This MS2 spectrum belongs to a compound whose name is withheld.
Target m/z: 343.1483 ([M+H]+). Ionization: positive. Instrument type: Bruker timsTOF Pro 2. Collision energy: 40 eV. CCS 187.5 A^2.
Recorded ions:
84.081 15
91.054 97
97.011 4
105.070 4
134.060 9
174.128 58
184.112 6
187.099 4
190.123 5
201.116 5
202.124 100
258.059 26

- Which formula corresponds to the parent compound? C19H22N2O2S
- What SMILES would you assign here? O=C(Cc1ccsc1)NCc1ccc(C(=O)N2CCCCC2)cc1
